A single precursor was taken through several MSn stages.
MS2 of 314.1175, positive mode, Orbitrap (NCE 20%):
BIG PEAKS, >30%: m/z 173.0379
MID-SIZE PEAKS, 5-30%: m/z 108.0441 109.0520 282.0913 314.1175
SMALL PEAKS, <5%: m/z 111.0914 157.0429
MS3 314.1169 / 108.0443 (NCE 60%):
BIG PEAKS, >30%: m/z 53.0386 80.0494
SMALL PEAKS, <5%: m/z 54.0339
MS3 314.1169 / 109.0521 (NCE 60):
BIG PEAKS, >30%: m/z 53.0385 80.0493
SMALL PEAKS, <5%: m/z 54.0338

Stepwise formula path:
C13H20N3O4S+, minus C7H14N2O3S gives C6H6NO+
C13H20N3O4S+, minus C7H13N2O3S gives C6H7NO+
{"adduct": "[M+H]+", "formula": "C13H19N3O4S", "smiles": "COC(CNS(=O)(=O)c1c(C)nn(C)c1C)c1ccco1"}
